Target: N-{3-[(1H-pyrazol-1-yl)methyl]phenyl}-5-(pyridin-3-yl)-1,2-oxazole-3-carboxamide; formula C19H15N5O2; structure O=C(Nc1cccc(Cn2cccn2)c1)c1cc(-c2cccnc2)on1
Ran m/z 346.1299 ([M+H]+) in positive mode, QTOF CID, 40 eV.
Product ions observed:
104.050 0.16 C7H6N+ / 106.029 0.17 / 132.045 0.24 C8H6NO+ / 147.056 0.12 C8H7N2O+ / 171.056 0.13 C10H7N2O+ / 199.051 0.16 C11H7N2O2+ / 222.103 0.18 C14H12N3+ / 248.082 1.00 C15H10N3O+ / 250.095 0.18 / 277.084 0.08 C16H11N3O2+ / 278.091 0.09 C16H12N3O2+.
Collision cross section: 185.2
